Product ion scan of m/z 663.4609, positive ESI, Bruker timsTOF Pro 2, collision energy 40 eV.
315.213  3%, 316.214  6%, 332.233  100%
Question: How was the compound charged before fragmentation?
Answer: [2M+H]+
Question: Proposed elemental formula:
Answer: C19H29N3O2
Question: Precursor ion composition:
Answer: C38H59N6O4+
